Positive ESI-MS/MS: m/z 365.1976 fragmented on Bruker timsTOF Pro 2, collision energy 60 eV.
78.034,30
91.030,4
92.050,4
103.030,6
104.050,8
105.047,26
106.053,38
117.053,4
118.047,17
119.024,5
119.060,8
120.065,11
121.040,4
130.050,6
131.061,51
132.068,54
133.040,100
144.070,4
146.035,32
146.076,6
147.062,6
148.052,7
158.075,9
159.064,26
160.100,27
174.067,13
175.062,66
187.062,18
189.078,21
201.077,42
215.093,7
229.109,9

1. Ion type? [M+H]+
2. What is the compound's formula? C21H24N4O2
3. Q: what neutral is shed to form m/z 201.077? C11H16O
4. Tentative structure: CC(C)c1noc(-c2ccnc(N3CCC(Oc4ccccc4)CC3)c2)n1
5. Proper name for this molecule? 2-(4-phenoxypiperidin-1-yl)-4-[3-(propan-2-yl)-1,2,4-oxadiazol-5-yl]pyridine
